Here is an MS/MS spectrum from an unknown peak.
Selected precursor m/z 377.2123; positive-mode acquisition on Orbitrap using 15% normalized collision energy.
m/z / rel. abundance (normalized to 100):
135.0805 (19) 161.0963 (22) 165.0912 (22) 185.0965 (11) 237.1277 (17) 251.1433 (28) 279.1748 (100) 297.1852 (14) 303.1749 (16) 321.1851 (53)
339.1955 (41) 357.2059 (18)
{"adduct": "[M+H]+", "formula": "C22H29FO4", "name": "fluorometholone", "smiles": "C1CC(O)(C(C)=O)C2(C)CC(O)C3(F)C(CC(C)C4=CC(=O)C=CC43C)C12"}
